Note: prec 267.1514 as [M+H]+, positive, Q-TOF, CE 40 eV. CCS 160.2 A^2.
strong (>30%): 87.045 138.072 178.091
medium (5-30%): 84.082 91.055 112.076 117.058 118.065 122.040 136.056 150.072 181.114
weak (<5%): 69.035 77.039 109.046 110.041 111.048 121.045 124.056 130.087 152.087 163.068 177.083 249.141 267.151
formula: C14H19FN2O2
smiles: O=C(O)CCCN1CCN(c2ccccc2F)CC1
